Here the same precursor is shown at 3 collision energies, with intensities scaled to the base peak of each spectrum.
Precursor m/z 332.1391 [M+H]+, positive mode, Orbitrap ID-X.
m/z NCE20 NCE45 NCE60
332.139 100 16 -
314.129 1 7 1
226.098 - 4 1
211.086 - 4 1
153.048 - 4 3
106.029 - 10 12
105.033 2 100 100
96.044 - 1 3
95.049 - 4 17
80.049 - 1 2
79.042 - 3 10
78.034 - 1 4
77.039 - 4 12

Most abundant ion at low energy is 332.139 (C20H18N3O2+); at high energy it is 105.033 (C7H5O+).
Which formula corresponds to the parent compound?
C20H17N3O2
Give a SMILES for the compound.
Cc1cc(NC(=O)c2ccncc2)ccc1NC(=O)c1ccccc1
